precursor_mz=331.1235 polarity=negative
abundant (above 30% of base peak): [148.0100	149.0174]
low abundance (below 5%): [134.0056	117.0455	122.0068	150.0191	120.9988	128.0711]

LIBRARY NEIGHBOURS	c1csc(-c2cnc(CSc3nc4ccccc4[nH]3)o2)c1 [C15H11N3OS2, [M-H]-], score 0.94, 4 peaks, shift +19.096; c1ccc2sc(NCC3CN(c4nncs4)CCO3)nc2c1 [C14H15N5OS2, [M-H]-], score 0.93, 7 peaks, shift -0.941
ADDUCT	[M-H]-
FORMULA	C16H20N4O2S
FRAGMENTS	149.0174 C7H5N2S-, 148.0100 C7H4N2S-, 134.0056 C7H4NS-
SMILES	CC(C(=O)Nc1nc2ccccc2s1)N1CCC(=O)N(C)CC1
NAME	N-(1,3-benzothiazol-2-yl)-2-(4-methyl-5-oxo-1,4-diazepan-1-yl)propanamide
INSTRUMENT	Bruker timsTOF Pro 2
COLLISION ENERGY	60 eV
CCS	183.1
